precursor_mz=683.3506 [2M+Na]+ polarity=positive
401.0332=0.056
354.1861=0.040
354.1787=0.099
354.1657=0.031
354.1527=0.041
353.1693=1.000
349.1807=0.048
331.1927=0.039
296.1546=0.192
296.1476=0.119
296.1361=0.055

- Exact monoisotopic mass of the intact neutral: 330.1804
- Which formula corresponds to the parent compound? C16H22N6O2
- Fragment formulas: 296.1476 C14H19N5NaO+
- Substructures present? urea; pyridine; piperidine
- Structure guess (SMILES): CNC(=O)NCCc1nc(-c2ccc(N3CCCCC3)nc2)no1
- Instrument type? Bruker timsTOF Pro 2
- CE: 40 eV
- CCS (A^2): 252.1
